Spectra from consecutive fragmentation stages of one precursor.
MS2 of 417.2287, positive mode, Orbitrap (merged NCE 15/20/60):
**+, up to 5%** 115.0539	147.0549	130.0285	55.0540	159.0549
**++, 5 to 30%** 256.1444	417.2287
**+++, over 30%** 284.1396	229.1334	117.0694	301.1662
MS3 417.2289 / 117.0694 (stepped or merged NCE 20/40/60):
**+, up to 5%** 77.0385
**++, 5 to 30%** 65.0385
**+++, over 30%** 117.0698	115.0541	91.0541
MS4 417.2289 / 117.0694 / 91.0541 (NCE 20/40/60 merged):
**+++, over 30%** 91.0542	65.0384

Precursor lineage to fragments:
C25H29N4O2+, minus C16H20N4O2 gives C9H9+, minus C2H2 gives C7H7+
What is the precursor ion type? [M+H]+
Which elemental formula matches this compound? C25H28N4O2
What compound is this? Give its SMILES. c12ccccc1CCC2NC(=O)Cn1nc(N2CCCCCC2)c2ccccc2c1=O
Name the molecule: 2-[4-(AZEPAN-1-YL)-1-OXO-1,2-DIHYDROPHTHALAZIN-2-YL]-N-(2,3-DIHYDRO-1H-INDEN-1-YL)ACETAMIDE
